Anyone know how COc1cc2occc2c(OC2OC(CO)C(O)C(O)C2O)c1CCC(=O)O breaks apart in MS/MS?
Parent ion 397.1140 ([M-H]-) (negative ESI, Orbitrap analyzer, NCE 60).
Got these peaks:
M/Z          Abundance
161.0244     3
174.0321     4
176.0477     100
191.0712     4
202.0267     6
217.0499     2
